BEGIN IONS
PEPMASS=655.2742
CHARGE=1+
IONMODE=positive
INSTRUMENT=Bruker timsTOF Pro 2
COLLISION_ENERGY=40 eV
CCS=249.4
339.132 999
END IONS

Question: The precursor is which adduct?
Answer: [2M+Na]+
Question: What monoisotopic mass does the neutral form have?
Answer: 316.1423
Question: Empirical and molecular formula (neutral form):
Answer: C17H20N2O4
Question: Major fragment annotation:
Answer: 339.132 C17H20N2NaO4+
